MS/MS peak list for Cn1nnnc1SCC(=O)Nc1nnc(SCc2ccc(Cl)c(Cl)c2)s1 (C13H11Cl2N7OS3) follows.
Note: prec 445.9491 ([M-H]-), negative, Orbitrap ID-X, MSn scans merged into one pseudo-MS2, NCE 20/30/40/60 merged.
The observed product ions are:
<pre>
445.9466; 6
286.9704; 36
203.9349; 8
197.0238; 17
171.9633; 4
170.9555; 6
169.0177; 3
139.9913; 3
131.9574; 3
130.9611; 51 [C2HN3S2-]
115.0078; 22 [C2H3N4S-]
112.9809; 13 [C3HN2OS-]
84.9861; 16 [C2HN2S-]
68.0013; 3
66.0091; 3 [C2N3-]
60.9751; 5
57.9753; 100 [CNS-]
55.0297; 26
42.0095; 32
40.0064; 4
</pre>
